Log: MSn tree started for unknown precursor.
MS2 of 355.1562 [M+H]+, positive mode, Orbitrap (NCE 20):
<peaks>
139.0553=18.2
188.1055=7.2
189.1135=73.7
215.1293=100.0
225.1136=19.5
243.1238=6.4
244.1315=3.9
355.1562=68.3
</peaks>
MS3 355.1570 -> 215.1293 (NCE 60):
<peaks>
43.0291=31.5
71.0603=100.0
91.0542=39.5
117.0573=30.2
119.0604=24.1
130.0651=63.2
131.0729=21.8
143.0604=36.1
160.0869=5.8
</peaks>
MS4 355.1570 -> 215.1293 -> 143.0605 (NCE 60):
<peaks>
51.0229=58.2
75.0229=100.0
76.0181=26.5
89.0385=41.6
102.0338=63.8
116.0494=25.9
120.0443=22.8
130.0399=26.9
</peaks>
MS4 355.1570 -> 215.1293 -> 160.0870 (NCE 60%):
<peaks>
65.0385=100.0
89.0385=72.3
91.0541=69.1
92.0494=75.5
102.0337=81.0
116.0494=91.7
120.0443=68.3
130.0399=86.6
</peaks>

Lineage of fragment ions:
C19H20FN4O2+ -(C7H5FO2)-> C12H15N4+ -(C3H8N2)-> C9H7N2+
C19H20FN4O2+ -(C7H5FO2)-> C12H15N4+ -(C3H5N)-> C9H10N3+
{"formula": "C19H19FN4O2", "smiles": "CCc1nc(-c2ccccc2NC(=O)C(C)Oc2ccccc2F)n[nH]1", "name": "N-[2-(3-ethyl-1H-1,2,4-triazol-5-yl)phenyl]-2-(2-fluorophenoxy)propanamide"}
